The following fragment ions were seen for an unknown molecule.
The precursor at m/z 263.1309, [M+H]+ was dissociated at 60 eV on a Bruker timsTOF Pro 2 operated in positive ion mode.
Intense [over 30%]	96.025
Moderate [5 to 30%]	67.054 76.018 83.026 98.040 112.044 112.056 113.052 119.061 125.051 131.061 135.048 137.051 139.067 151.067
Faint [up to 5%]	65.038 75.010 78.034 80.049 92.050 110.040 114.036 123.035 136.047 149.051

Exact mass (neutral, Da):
262.1230
Elemental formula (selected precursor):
C13H16FN4O+
Key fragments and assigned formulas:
151.067 C8H8FN2+; 139.067 C7H8FN2+; 137.051 C7H6FN2+; 125.051 C6H6FN2+; 113.052 C5H6FN2+; 98.040 C5H5FN+; 96.025 C5H3FN+; 76.018 C5H2N+
What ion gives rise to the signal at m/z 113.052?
C5H6FN2+
Q: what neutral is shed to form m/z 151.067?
C5H8N2O
Write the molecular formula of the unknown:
C13H15FN4O
Ring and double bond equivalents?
8
Functional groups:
aniline nitrogen; pyridine; piperidine; aryl fluoride
Suggested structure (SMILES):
N1(c2ncccc2F)CCCC(c2nc(C)no2)C1
